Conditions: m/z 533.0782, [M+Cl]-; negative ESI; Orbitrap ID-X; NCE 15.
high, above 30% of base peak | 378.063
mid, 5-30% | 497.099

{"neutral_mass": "498.1086", "candidate_formulas": "C23H17F3N6O2S (+0.4 ppm), C19H26Cl2F6N2S (-2.0 ppm), C21H22F3N4O3PS (-2.9 ppm), C11H25F6N6O3PS2 (+3.3 ppm), C17H25ClF5N2O5P (-4.4 ppm); 260 CHNOPSFCl formulas within 5 ppm", "formula": "C23H17F3N6O2S", "fragments": "497.099 C23H16F3N6O2S-", "smiles": "O=C(CSc1nnc(-c2ccncc2)n1-c1cccc(C(F)(F)F)c1)NC(=O)Nc1ccccc1", "name": "N-phenyl-N'-[({5-(4-pyridinyl)-4-[3-(trifluoromethyl)phenyl]-4H-1,2,4-triazol-3-yl}sulfanyl)acetyl]urea"}
